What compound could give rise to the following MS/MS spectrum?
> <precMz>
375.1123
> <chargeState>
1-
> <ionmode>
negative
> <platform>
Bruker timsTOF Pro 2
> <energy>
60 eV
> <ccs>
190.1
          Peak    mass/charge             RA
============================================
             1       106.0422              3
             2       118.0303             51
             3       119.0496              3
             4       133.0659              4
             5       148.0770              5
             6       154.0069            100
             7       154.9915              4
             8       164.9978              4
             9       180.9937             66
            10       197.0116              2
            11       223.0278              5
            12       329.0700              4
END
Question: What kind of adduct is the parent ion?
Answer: [M-H]-
Question: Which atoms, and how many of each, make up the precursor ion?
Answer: C19H20ClN2O4-
Question: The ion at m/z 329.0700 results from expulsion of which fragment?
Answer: C2H6O
Question: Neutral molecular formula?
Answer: C19H21ClN2O4
Question: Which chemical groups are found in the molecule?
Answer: amide; methoxy; secondary amine; benzene ring; aryl chloride
Question: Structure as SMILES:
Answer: COc1cc(CNC2COc3ccccc3C2)cc(Cl)c1OCC(N)=O
